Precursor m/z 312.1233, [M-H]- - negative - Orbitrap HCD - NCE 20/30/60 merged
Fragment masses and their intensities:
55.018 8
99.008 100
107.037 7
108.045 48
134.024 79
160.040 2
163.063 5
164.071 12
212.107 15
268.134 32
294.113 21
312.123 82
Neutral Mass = 313.1314
Precursor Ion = C18H18NO4-
Fragments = 134.024 C7H4NO2-; 108.045 C6H6NO-; 99.008 C4H3O3-
Formula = C18H19NO4
Rdbe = 10
Groups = carboxylic acid; amide; benzene ring
Smiles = O=C(O)CCC(=O)Nc1cccc(OCCc2ccccc2)c1
